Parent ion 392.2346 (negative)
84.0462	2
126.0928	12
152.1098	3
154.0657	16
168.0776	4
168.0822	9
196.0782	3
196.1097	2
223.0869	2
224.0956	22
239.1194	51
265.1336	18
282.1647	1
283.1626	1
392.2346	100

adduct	[M-H]-
neutral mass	393.2416
formula	C24H31N3O2
rdbe	11
smiles	CC(CC(=O)NC(C)c1ccc(-c2ccncc2)cc1)NC(=O)C1CCCCC1
instrument	Bruker timsTOF Pro 2
collision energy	20/40/60 eV combined
ccs	207.3
